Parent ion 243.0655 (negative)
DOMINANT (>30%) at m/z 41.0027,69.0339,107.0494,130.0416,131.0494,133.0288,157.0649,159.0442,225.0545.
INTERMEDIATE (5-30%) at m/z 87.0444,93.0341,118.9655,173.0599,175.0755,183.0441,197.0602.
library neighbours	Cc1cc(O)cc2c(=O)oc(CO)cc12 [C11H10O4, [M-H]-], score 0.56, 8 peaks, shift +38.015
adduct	[M-H]-
formula	C14H12O4
fragments	225.0545 C14H9O3-, 197.0602 C13H9O2-, 133.0288 C8H5O2-, 107.0494 C7H7O-, 93.0341 C6H5O-
class	Phenylpropanoids and polyketides > Stilbenes
np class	Shikimates and Phenylpropanoids; Stilbenoids
smiles	Oc1cc(O)cc(C=Cc2c(O)cccc2O)c1
name	Gnetol
instrument	Orbitrap ID-X
collision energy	NCE 60%
